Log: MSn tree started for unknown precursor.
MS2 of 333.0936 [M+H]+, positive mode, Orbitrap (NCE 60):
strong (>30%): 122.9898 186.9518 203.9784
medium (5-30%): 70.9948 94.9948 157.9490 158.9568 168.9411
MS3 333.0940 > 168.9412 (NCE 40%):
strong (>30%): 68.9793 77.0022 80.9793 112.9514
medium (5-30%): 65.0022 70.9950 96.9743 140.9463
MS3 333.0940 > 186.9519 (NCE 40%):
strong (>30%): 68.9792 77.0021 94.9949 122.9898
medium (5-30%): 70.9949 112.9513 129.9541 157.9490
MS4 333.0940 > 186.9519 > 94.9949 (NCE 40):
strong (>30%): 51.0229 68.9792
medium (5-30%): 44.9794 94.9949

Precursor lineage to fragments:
C13H21N2O4S2+ -(C7H20N2O2)-> C6HO2S2+
C13H21N2O4S2+ -(C7H18N2O)-> C6H3O3S2+ -(CO3S)-> C5H3S+
1. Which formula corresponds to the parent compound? C13H20N2O4S2
2. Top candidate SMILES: Cc1cc(S(N)(=O)=O)sc1C(=O)N(C)CC1CCCOC1
3. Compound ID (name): N,3-dimethyl-N-[(oxan-3-yl)methyl]-5-sulfamoylthiophene-2-carboxamide
